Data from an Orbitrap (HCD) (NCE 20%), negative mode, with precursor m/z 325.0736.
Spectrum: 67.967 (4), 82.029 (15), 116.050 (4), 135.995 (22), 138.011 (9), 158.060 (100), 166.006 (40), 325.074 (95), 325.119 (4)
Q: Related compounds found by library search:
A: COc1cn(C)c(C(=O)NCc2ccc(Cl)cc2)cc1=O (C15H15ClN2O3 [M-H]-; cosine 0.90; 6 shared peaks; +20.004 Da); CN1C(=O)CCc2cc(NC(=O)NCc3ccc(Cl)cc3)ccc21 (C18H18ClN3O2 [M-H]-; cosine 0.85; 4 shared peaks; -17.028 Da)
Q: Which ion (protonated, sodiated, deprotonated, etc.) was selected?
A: [M-H]-
Q: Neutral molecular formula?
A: C18H15ClN2O2
Q: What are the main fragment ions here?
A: 166.006 C8H5ClNO-; 158.060 C10H8NO-; 82.029 C4H4NO-
Q: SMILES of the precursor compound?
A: Cc1onc(-c2ccccc2)c1C(=O)NCc1ccc(Cl)cc1
